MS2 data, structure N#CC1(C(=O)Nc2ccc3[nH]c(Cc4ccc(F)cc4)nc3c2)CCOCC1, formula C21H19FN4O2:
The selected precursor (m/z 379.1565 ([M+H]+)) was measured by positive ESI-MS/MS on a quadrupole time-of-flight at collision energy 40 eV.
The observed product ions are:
BEGIN PEAKS
109.0452 8 [C7H6F+];
145.0636 4;
147.0553 4;
172.0510 11 [C9H6N3O+];
240.0931 5 [C14H11FN3+];
241.1011 91;
268.0882 65 [C15H11FN3O+];
270.1037 2 [C15H13FN3O+];
283.1195 13 [C15H15N4O2+];
321.1516 2 [C19H18FN4+];
379.1567 100 [C21H20FN4O2+]
END PEAKS
Ion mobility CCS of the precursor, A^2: 204.6
